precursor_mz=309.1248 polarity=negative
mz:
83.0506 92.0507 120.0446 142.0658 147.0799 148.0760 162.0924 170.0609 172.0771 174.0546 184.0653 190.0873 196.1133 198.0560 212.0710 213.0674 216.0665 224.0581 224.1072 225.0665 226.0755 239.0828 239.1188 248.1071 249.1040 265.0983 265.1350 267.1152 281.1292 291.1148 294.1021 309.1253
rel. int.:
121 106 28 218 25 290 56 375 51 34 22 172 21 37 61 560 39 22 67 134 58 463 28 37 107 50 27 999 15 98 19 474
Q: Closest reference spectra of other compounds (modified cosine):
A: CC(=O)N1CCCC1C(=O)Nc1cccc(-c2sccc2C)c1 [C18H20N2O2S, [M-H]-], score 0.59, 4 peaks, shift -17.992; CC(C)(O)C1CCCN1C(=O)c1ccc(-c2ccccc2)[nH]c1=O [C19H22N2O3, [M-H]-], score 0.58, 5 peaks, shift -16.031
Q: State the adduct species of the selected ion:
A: [M-H]-
Q: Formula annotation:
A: C18H18N2O3
Q: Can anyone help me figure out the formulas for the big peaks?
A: 267.1152 C16H15N2O2-, 239.0828 C14H11N2O2-, 213.0674 C12H9N2O2-, 170.0609 C11H8NO-, 142.0658 C10H8N-
Q: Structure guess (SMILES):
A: c1cccc(-n2cc(C(=O)NC3CC34CC(O)C4)ccc2=O)c1
Q: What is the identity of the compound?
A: N-{5-hydroxyspiro[2.3]hexan-1-yl}-6-oxo-1-phenyl-1,6-dihydropyridine-3-carboxamide
Q: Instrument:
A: Bruker timsTOF Pro 2
Q: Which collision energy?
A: 20 eV
Q: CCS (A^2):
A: 183.5
